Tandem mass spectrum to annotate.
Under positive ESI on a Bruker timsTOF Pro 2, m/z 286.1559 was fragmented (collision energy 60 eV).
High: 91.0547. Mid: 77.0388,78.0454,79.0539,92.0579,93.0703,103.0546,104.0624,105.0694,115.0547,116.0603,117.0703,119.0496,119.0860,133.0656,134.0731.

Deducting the [M+H]+ adduct from the precursor gives 286.1559 - 1.0073 = 285.1486 Da.
10 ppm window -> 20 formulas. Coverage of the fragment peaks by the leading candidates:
C13H20FN3O3 -0.9 ppm, 79%
C14H24NO3P -2.7 ppm, 79%
C16H19N3O2 +3.1 ppm, 89%
C9H16FN9O +8.6 ppm, 89%
Coverage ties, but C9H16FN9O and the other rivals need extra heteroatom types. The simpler C16H19N3O2 is right (+3.1 ppm; RDBE 9).
Main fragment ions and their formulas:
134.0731 C7H8N3+, loss of C9H12O2
117.0703 C9H9+, loss of C7H11N3O2
115.0547 C9H7+, loss of C7H13N3O2
104.0624 C8H8+, loss of C8H12N3O2
103.0546 C8H7+, loss of C8H13N3O2
91.0547 C7H7+, loss of C9H13N3O2; benzyl/tropylium
77.0388 C6H5+, loss of C10H15N3O2; phenyl
Here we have N-[2-(2-methoxy-5-methylphenyl)ethyl]-5-methylpyrazine-2-carboxamide, C16H19N3O2, whose SMILES is COc1ccc(C)cc1CCNC(=O)c1cnc(C)cn1.
